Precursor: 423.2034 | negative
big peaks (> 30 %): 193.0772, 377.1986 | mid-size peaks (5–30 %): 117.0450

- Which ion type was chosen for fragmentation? [M+HCOO]-
- Mass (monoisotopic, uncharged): 378.2056
- Formulas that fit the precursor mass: C22H26N4O2 (-1.0 ppm), C16H31ClF4N2O (-2.4 ppm), C20H25F3N4 (+5.5 ppm), C18H32ClFN2O3 (-8.9 ppm); 50 CHNOPSFCl formulas within 10 ppm
- Formula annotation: C22H26N4O2
- Proposed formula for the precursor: C23H27N4O4-
- What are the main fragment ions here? 377.1986 C22H25N4O2-, 193.0772 C13H9N2-, 117.0450 C7H5N2-
- What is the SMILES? c1cc(-n2cnc3ccccc32)ccc1C(C)N(C)C(=O)NC1CCOCC1
- Instrument: Bruker timsTOF Pro 2
- Which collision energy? stepped 20/40/60 eV
- CCS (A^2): 211.8
